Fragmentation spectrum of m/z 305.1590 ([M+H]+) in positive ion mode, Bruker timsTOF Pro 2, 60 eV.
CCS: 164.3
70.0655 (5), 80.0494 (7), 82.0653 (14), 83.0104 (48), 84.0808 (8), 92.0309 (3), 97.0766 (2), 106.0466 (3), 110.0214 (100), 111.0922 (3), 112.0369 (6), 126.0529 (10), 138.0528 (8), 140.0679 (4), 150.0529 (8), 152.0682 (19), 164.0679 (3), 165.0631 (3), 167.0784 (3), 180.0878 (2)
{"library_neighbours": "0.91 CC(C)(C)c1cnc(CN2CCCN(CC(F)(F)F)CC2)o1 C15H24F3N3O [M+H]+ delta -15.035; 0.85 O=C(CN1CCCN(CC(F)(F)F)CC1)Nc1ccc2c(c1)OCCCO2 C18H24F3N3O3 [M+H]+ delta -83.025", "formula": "C13H19F3N4O", "smiles": "FC(F)(F)CN1CCCN(Cc2noc(C3CC3)n2)CC1"}
